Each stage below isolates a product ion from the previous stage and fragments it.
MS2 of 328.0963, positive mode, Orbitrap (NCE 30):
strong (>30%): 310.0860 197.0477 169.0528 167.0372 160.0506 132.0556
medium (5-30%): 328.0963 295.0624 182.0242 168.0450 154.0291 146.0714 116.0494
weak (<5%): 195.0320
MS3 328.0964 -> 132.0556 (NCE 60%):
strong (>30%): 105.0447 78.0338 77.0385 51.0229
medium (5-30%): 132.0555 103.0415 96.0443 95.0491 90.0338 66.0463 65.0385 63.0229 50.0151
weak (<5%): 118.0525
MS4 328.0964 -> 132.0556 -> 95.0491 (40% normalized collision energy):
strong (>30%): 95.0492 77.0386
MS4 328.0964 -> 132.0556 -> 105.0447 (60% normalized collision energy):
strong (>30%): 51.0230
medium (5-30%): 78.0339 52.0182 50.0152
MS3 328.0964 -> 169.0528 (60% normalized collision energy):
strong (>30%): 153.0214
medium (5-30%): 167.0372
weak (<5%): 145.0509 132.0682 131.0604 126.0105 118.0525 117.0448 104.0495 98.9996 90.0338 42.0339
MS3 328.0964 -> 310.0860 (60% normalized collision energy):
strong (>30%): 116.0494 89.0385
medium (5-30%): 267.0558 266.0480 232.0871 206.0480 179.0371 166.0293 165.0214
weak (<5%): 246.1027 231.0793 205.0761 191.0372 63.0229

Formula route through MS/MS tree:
C16H15ClN5O+ -(C9H9ClN2O)-> C7H6N3+ -(CHN)-> C6H5N2+
C16H15ClN5O+ -(C8H5N3O)-> C8H10ClN2+
C16H15ClN5O+ -(H2O)-> C16H13ClN5+
adduct: [M+H]+
formula: C16H14ClN5O
smiles: CN(C)c1c(Cl)cccc1NC(=O)c1nnc2ccccc2n1
